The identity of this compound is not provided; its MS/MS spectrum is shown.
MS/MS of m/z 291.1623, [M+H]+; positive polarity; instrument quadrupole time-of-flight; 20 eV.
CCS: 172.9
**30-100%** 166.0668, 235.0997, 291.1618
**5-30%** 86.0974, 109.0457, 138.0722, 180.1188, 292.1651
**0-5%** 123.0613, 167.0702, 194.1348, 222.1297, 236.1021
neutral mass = 290.1543
precursor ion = C15H20FN4O+
fragments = 235.0997 C11H12FN4O+; 180.1188 C11H15FN+; 166.0668 C9H9FNO+; 138.0722 C8H9FN+; 109.0457 C7H6F+; 86.0974 C5H12N+
neutral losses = C4H8 (butene) to 235.0997
diagnostic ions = 109.0457 = fluorobenzyl
formula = C15H19FN4O
rdbe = 8
groups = amide; benzene ring; aryl fluoride
smiles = CC(C)(C)N(Cc1ccc(F)cc1)C(=O)Cn1ccnn1
